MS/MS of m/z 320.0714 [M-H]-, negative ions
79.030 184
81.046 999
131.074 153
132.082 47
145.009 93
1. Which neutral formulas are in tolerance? C8H14F3N3O7 (+0.9 ppm), C14H15N3O4S (+1.1 ppm), C18H7N7 (+7.4 ppm), C8H20ClN3O6S (+7.9 ppm), C8H15ClF3N5O3 (-9.0 ppm); 71 CHNOPSFCl formulas within 10 ppm
2. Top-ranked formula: C14H15N3O4S
3. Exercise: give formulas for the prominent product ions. 131.074 C9H9N-, 81.046 C4H5N2-, 79.030 C4H3N2-
4. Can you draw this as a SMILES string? c1ccc(C(=O)O)c2c1N(S(=O)(=O)c1cnn(C)c1)CCC2
5. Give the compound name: 1-[(1-methyl-1H-pyrazol-4-yl)sulfonyl]-1,2,3,4-tetrahydroquinoline-5-carboxylic acid
6. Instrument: Bruker timsTOF Pro 2
7. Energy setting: 60 eV
8. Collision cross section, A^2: 165.2
